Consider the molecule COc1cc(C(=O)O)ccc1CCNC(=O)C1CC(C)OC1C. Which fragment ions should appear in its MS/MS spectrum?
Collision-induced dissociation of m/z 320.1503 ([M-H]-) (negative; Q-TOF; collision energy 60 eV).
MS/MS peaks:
tall (over 30%): [135.0689 [C8H9NO-]	98.0614 [C5H8NO-]	142.0870 [C7H12NO2-]	118.0417 [C8H6O-]	106.0425 [C7H6O-]]
medium (5 to 30%): [116.0505 [C8H6N-]	119.0497 [C8H7O-]]
short (up to 5%): [124.0763 [C7H10NO-]]
